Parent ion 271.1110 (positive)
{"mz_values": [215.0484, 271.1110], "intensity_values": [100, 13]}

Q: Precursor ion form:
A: [M+H]+
Q: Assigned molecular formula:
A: C12H18N2O3S
Q: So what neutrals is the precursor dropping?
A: C4H8 (butene) to 215.0484
Q: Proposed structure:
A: CC(C)(C)OC(=O)Nc1ccc(S(C)(=N)=O)cc1
Q: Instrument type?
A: Orbitrap ID-X
Q: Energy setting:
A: NCE 15%
